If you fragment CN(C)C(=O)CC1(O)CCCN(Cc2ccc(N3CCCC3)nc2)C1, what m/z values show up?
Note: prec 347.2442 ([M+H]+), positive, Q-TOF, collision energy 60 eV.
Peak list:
over 30%: 161.1082 [C10H13N2+] / 133.0766 [C8H9N2+] / 106.0653 [C7H8N+]. 5 to 30%: 118.0650 [C8H8N+] / 134.0976 [C9H12N+] / 119.0610 [C7H7N2+] / 107.0631 / 160.1001 [C10H12N2+]. up to 5%: 92.0498 [C6H6N+] / 132.0807 [C9H10N+] / 144.0825 [C10H10N+] / 77.0391 [C6H5+] / 117.0701 / 145.0765 [C9H9N2+] / 159.0938 [C10H11N2+].
Collision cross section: 190.3
